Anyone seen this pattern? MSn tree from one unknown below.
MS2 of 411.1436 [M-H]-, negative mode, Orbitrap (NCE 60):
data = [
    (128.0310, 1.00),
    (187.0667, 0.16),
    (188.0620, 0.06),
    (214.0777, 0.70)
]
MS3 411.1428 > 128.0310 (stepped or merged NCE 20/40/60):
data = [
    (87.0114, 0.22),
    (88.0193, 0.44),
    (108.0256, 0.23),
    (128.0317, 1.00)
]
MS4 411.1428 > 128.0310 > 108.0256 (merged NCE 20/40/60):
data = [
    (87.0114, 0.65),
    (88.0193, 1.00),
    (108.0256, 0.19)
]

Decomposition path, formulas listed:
C22H18F3N4O- -(C16H14FN3O)-> C6H4F2N- -(FH)-> C6H3FN-
From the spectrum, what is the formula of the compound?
C22H19F3N4O
Putative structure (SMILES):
C1CCN(c2ccnc(-c3ccc(F)cc3)n2)CC1C(=O)Nc1cc(F)cc(F)c1
